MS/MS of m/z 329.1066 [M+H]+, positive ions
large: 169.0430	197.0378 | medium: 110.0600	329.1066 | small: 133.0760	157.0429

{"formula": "C16H16N4O2S", "precursor_ion": "C16H17N4O2S+", "fragments": "169.0430 C7H9N2OS+", "groups": "thioether; benzene ring; pyrimidine", "smiles": "c1(-c2noc(CSc3nc(=O)c(C)c(C)[nH]3)n2)ccc(C)cc1", "instrument": "Orbitrap ID-X", "collision_energy": "20% (normalized)"}
